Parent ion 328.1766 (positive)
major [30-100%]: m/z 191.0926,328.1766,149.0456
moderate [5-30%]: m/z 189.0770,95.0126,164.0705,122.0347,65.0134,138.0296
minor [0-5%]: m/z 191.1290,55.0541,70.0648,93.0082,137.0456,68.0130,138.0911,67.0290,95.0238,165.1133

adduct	[M+H]+
neutral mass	327.1695
formula	C17H21N5O2
fragments	191.0926 C9H11N4O+; 189.0770 C9H9N4O+; 164.0705 C9H10NO2+; 149.0456 C6H5N4O+; 122.0347 C5H4N3O+
diagnostic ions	70.0648 = pyrrolinium (proline/pyrrolidine immonium)
rdbe	10
smiles	C(=O)(Nc1cnc(N2CCCC2)nc1)Nc1cc(C)ccc1OC
instrument	Orbitrap ID-X, MSn scans merged into one pseudo-MS2
collision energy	stepped or merged NCE 20/40/45/60
